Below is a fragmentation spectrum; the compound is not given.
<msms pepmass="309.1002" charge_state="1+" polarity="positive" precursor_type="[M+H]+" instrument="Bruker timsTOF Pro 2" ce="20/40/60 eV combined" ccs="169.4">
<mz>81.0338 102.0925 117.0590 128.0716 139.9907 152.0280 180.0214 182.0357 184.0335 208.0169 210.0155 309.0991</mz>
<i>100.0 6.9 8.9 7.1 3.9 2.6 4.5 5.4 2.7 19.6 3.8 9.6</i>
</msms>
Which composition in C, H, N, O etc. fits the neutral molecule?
C15H17ClN2O3
Translate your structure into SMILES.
c1(CN(CC2CCCO2)C(=O)c2cc(Cl)c[nH]2)ccco1
